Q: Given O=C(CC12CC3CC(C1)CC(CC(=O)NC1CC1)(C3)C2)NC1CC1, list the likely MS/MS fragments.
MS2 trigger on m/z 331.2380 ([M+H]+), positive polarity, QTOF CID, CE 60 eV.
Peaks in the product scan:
++ [5-30%]: 77.039,79.055,119.086 | +++ [30-100%]: 91.055,93.070,105.070,133.101 [C10H13+],147.117 [C11H15+]
CCS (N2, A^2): 182.0
